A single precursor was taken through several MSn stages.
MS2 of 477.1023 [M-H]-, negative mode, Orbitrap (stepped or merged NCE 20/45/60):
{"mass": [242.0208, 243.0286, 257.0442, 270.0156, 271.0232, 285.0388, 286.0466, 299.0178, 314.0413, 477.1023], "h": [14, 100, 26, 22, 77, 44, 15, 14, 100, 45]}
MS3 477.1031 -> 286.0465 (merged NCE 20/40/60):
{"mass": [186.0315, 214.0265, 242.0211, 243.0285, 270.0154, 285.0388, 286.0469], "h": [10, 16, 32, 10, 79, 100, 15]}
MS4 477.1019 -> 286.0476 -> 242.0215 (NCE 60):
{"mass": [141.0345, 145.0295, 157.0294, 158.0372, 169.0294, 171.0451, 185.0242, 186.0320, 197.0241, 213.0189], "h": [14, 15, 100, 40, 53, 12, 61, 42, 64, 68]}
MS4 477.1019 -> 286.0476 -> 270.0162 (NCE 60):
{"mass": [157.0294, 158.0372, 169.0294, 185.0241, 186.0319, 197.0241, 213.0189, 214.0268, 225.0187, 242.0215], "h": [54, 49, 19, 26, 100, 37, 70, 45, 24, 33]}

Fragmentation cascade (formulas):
C22H21O12- -(C7H11O6)-> C15H10O6- -(C2H4O)-> C13H6O5-
C22H21O12- -(C7H11O6)-> C15H10O6- -(CH4)-> C14H6O6-
- Anyone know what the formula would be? C22H22O12
- What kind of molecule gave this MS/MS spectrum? Flavonoids / Flavonoid glycosides
- SMILES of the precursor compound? COc1cc(-c2oc3cc(O)cc(O)c3c(=O)c2OC2OC(CO)C(O)C(O)C2O)ccc1O
- Common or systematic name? Isorhamnetin 3-galactoside
- Known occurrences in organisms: Ginkgo biloba, Brassica rapa, Anthyllis onobrychoides, Warburgia stuhlmannii and 64 more
